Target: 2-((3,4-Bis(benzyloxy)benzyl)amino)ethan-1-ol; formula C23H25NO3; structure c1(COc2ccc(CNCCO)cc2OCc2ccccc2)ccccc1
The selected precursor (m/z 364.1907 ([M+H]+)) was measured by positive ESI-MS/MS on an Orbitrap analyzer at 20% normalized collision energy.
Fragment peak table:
strong (>30%): 91.054 181.101
medium (5-30%): 123.044 211.075
weak (<5%): 303.138
